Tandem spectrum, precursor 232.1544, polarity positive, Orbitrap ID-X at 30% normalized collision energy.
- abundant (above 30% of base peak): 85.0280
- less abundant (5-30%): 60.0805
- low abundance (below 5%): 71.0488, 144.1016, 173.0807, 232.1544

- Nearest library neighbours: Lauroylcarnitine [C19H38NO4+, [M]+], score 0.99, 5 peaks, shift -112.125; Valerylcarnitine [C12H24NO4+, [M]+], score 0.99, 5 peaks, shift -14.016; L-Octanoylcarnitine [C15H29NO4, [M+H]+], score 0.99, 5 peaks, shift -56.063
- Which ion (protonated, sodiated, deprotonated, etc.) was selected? [M]+
- Neutral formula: C11H22NO4+
- What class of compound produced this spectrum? Fatty Acyls / Fatty acid esters
- NP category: Fatty acids > Fatty esters > Fatty acyl carnitines
- Structure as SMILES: CCCC(=O)OC(CC(=O)O)C[N+](C)(C)C
- What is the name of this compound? O-Butanoylcarnitine
- Natural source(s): Homo sapiens, Caenorhabditis elegans
